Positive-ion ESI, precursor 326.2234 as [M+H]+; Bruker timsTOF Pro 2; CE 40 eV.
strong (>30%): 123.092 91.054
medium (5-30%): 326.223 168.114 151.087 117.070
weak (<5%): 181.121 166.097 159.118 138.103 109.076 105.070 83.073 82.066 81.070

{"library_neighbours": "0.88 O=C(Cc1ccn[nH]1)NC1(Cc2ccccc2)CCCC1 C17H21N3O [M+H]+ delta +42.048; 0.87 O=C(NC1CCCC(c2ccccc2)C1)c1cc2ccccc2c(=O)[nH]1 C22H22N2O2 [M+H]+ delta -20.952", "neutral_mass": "325.2154", "formula": "C20H27N3O", "fragments": "181.121 C9H15N3O+; 168.114 C8H14N3O+; 151.087 C8H11N2O+; 123.092 C7H11N2+; 117.070 C9H9+; 91.054 C7H7+; 81.070 C6H9+", "smiles": "Cc1nn(C)c(C)c1CC(=O)NCC1(c2ccccc2)CCCC1"}
